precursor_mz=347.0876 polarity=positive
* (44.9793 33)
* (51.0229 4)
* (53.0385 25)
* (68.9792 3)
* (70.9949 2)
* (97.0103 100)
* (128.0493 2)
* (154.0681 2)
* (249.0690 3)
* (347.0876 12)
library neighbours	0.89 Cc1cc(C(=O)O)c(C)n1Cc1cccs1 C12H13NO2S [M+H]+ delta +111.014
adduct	[M+H]+
candidate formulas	C17H18N2O2S2 (-1.9 ppm), C11H17F3N2O5S (-2.0 ppm), C10H20Cl2N4O5 (-2.2 ppm), C11H15ClN6O5 (+3.1 ppm); 56 CHNOPSFCl formulas within 5 ppm
formula	C17H18N2O2S2
smiles	CCCN(Cc1ccsc1)S(=O)(=O)c1cccc2cccnc12
instrument	Orbitrap ID-X, MSn scans merged into one pseudo-MS2
collision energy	merged NCE 20/30/40/60
